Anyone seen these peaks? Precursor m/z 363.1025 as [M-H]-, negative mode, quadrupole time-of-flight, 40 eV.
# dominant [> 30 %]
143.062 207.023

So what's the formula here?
C17H20N2O5S
Proposed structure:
O=C(O)C(CNS(=O)(=O)c1ccc2ncccc2c1)CC1CCOC1
